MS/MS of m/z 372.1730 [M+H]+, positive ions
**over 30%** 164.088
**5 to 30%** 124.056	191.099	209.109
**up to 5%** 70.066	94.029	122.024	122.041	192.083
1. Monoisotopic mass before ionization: 371.1645
2. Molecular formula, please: C20H22FN3O3
3. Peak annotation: 209.109 C11H14FN2O+, 191.099 C11H12FN2+, 164.088 C10H11FN+, 124.056 C7H7FN+, 70.066 C4H8N+
4. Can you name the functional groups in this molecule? amide, lactam, benzene ring, pyridine, aryl fluoride
5. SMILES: CC(C)Oc1cccnc1C(=O)NC1CCCN(c2ccccc2F)C1=O
6. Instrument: Bruker timsTOF Pro 2
7. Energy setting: 40 eV
8. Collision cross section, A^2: 188.7
